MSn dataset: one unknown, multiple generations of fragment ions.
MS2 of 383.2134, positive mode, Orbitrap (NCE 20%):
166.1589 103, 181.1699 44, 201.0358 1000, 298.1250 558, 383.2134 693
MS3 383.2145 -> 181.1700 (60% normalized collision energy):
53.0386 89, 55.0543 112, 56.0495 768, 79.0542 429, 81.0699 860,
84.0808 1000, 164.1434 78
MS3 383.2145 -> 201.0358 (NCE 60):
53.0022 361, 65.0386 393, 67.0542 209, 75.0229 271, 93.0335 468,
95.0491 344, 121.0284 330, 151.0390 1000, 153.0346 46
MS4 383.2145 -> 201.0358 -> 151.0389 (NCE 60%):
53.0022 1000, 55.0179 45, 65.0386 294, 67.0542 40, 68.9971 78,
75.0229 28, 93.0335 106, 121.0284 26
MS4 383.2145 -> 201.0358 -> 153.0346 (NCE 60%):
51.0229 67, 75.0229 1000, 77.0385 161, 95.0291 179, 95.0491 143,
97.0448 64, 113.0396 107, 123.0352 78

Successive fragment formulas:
C20H29F2N2O3+ -(C9H8F2O3)-> C11H21N2+
C20H29F2N2O3+ -(C11H22N2)-> C9H7F2O3+ -(CF2)-> C8H7O3+
C20H29F2N2O3+ -(C11H22N2)-> C9H7F2O3+ -(CHFO)-> C8H6FO2+
Q: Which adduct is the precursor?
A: [M+H]+
Q: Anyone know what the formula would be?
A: C20H28F2N2O3
Q: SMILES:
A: FC(F)Oc1cc2c(cc1CNC1CCC(N3CCCCC3)CC1)OCO2
